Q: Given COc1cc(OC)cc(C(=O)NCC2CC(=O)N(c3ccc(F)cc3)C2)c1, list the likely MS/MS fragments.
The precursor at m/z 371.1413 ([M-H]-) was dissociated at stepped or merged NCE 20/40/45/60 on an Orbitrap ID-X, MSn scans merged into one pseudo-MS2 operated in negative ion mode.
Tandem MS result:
abundant (>30%): 41.9982 [CNO-] 371.1408 [C20H20FN2O4-]
less abundant (5-30%): 82.0292 [C4H4NO-] 110.0410 [C6H5FN-] 120.0455 [C7H6NO-] 137.0601 [C8H9O2-] 164.0350 [C8H6NO3-] 176.0514 [C10H7FNO-] 180.0659 [C9H10NO3-]
low abundance (<5%): 41.0031 [C2HO-] 95.0132 [C5H3O2-] 122.0369 [C7H6O2-] 126.0349 [C9H4N-] 146.0411 [C9H5FN-] 178.0665 234.1128 [C13H16NO3-]
